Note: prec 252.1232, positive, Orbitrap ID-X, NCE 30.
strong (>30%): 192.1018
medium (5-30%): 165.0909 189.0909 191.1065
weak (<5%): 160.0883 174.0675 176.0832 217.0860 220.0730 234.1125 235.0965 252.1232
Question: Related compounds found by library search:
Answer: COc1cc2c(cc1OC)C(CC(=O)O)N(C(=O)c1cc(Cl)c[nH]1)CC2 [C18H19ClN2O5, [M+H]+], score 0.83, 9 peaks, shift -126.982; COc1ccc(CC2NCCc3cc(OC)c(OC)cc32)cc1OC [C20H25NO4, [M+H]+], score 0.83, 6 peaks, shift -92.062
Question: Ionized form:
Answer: [M+H]+
Question: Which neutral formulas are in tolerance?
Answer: C13H17NO4 (+0.7 ppm), C11H19F2NOS (+1.5 ppm), C8H18ClN5O2 (+4.1 ppm), C7H18N5O3P (+4.8 ppm); 6 CHNOPSFCl formulas within 5 ppm
Question: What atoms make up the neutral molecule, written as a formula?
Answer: C13H17NO4
Question: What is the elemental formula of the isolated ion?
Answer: C13H18NO4+
Question: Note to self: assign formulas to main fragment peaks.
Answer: 192.1018 C11H14NO2+; 189.0909 C12H13O2+; 165.0909 C10H13O2+
Question: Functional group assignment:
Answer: carboxylic acid, methoxy, secondary amine, benzene ring
Question: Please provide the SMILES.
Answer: COc1cc2c(cc1OC)C(CC(=O)O)NCC2
